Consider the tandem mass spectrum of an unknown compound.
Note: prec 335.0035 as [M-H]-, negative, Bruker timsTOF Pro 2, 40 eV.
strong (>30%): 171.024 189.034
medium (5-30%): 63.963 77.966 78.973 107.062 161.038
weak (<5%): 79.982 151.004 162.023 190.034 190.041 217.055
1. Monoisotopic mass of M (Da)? 336.0102
2. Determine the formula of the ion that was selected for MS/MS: C12H13Cl2N2O3S-
3. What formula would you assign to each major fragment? 189.034 C6H9N2O3S-, 171.024 C6H7N2O2S-, 78.973 HNO2S-
4. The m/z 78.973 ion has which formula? HNO2S-
5. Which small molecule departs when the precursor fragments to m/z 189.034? C6H4Cl2
6. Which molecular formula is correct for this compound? C12H14Cl2N2O3S
7. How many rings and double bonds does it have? 6
8. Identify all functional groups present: amide, sulfonamide, benzene ring, aryl chloride
9. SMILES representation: NC(=O)C1(NS(=O)(=O)c2c(Cl)cccc2Cl)CCCC1
